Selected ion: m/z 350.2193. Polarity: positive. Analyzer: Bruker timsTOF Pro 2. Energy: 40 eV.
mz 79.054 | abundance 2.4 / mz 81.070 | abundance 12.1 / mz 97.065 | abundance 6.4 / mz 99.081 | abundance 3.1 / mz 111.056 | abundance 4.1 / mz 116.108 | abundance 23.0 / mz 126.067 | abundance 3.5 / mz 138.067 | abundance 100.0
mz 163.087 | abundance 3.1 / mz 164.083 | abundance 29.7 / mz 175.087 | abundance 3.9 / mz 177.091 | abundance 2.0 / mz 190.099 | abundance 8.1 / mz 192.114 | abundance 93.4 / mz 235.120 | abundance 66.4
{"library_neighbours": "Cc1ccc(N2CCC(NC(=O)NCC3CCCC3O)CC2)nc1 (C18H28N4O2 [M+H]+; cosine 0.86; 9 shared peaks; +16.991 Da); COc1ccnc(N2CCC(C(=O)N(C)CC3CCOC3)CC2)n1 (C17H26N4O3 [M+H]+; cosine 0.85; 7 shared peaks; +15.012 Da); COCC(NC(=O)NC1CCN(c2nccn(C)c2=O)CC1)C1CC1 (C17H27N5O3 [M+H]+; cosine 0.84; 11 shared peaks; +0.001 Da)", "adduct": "[M+H]+", "neutral_mass": "349.2114", "candidate_formulas": "C17H27N5O3 (+1.8 ppm), C16H31NO7 (+5.6 ppm), C15H26F3N5O (+8.8 ppm), C17H32FNO3S (+9.5 ppm); 19 CHNOPSFCl formulas within 10 ppm", "formula": "C17H27N5O3", "precursor_ion": "C17H28N5O3+", "groups": "urea; piperidine", "smiles": "Cn1ccnc(N2CCC(NC(=O)NCCC3CCCO3)CC2)c1=O"}
